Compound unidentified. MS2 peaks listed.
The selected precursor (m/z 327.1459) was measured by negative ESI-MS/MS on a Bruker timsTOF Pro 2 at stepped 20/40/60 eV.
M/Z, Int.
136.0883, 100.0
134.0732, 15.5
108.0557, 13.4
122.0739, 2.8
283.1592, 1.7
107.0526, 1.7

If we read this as [M-H]-, the neutral should be 327.1459 + 1.0073 = 328.1532 Da.
44 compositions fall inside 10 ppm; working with C17H20N4O3 (-1.1 ppm; RDBE 10).
Observed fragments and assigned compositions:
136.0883 C7H10N3-, loss of C10H9NO3
134.0732 C7H8N3-, loss of C10H11NO3
108.0557 C5H6N3-, loss of C12H13NO3
Q: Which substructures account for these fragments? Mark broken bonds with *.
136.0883 *Cc1nnc2n1CCCC2
134.0732 *Cc1nnc2n1CCCC2
With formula C17H20N4O3, the structure that explains the spectrum is O=C(O)C1c2ccccc2OCCN1Cc1nnc2n1CCCC2.
